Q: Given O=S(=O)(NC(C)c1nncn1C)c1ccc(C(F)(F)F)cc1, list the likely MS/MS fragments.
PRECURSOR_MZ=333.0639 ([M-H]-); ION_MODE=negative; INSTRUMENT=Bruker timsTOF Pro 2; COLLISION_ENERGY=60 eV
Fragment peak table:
{"mz": [145.0272, 146.0423, 161.0202, 161.0243, 159.0426, 166.0463],
 "relInt": [100, 7, 7, 4, 4, 3],
 "annotation": ["C7H4F3-", "", "", "", "", ""]}
Collision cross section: 167.6
